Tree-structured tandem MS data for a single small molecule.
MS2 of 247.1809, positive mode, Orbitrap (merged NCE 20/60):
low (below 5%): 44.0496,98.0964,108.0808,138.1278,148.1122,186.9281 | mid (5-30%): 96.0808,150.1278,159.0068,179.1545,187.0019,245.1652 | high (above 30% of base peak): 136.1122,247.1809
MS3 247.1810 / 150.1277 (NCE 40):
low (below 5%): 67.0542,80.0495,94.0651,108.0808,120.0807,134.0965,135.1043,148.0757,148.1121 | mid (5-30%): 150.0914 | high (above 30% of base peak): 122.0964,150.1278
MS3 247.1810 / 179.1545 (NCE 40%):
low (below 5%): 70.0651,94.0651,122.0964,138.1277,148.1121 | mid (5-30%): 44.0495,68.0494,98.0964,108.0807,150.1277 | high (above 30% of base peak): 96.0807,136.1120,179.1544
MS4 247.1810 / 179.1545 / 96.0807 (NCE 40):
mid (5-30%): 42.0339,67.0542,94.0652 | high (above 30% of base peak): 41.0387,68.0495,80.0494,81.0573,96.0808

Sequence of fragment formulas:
C15H23N2O+, minus C5H7NO gives C10H16N+
C15H23N2O+, minus C4H4O gives C11H19N2+, minus C5H9N gives C6H10N+
{"adduct": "[M+H]+", "formula": "C15H22N2O", "smiles": "O=C1C=CCC2C3CCCN4CCCC(CN12)C34", "name": "Sophocarpine", "reported_from": "Sophora flavescens, Sophora alopecuroides, Sophora tonkinensis, Sophora pachycarpa, among others"}
